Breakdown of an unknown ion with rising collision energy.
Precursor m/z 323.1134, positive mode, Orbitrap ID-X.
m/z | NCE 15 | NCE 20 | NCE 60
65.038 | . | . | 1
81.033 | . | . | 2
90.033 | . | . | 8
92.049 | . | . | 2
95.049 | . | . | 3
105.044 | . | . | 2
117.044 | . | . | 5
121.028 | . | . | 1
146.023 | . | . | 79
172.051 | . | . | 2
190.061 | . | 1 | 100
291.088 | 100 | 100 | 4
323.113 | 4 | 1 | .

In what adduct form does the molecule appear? [M+H]+. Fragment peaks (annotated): 291.088 C16H11N4O2+; 146.023 C8H4NO2+. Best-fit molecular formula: C17H14N4O3. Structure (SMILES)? COC(=O)c1ccccc1NC(=O)c1ncn(-c2ccccc2)n1. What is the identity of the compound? methyl 2-{[(1-phenyl-1H-1,2,4-triazol-3-yl)carbonyl]amino}benzoate.
